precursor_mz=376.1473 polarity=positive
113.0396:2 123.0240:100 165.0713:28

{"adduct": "[M+H]+", "neutral_mass": "375.1401", "formula": "C21H23ClFNO2", "fragments": "165.0713 C10H10FO+, 123.0240 C7H4FO+", "class": "Organic oxygen compounds > Organooxygen compounds > Carbonyl compounds", "smiles": "O=C(CCCN1CCC(O)(c2ccc(Cl)cc2)CC1)c1ccc(F)cc1", "name": "haloperidol", "instrument": "Orbitrap ID-X", "collision_energy": "NCE 60"}
